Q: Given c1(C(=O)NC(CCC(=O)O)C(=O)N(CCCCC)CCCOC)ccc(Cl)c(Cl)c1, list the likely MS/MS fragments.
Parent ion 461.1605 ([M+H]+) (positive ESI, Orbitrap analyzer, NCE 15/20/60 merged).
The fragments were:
44.0493 28;
58.0649 24;
84.0441 161;
100.1118 58;
128.1431 196;
160.1695 1000;
172.9555 409;
274.0034 73;
301.9983 82
